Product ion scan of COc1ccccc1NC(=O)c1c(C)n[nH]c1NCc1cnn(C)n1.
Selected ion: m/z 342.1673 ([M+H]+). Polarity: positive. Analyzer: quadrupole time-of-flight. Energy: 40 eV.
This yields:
Tall: 136.052,191.105,219.099. Medium: 96.056,108.056,110.036. Short: 84.056,147.067,148.075,149.083,217.084.
